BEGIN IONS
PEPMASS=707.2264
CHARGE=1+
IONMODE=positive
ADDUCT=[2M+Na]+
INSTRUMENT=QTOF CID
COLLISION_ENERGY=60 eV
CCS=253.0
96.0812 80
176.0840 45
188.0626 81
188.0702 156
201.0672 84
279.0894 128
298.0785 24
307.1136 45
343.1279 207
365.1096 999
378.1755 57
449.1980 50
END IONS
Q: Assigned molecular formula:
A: C16H17F3N2O3
Q: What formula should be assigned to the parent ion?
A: C32H34F6N4NaO6+
Q: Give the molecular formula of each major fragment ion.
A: 188.0702 C11H10NO2+
Q: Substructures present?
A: amide, alcohol, benzene ring, pyrrolidine, trifluoromethyl
Q: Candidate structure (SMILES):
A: O=C(Nc1cccc(C(=O)N2CCC(O)(C(F)(F)F)C2)c1)C1CC1
